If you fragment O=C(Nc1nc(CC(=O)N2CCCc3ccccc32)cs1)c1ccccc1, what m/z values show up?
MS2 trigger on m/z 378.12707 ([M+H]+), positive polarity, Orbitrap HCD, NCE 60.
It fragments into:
105.03339 100 C7H5O+
160.07561 24 C10H10NO+
134.09636 14 C9H12N+
106.06501 10 C7H8N+
95.04903 6
132.08067 4 C9H10N+
217.04311 3 C11H9N2OS+
